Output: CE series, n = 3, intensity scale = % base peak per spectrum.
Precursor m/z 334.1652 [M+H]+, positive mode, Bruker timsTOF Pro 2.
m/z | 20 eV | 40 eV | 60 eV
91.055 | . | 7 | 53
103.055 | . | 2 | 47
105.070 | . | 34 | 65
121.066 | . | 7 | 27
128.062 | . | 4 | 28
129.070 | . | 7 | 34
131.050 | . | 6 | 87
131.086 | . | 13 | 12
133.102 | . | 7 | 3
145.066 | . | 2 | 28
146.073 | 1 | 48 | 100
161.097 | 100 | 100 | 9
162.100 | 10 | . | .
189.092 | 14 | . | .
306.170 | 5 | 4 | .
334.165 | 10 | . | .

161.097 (C11H13O+) is most intense at low collision energy but is overtaken by 146.073 (C10H10O+) at high collision energy.
Fragmentation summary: 189.092 C12H13O2+; 161.097 C11H13O+; 146.073 C10H10O+; 145.066 C10H9O+; 131.086 C10H11+; 131.050 C9H7O+; 129.070 C10H9+; 128.062 C10H8+
Chemical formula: C18H23NO5
Assigned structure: COc1cc(C2(C(=O)N3CCOC(CC(=O)O)C3)CC2)ccc1C
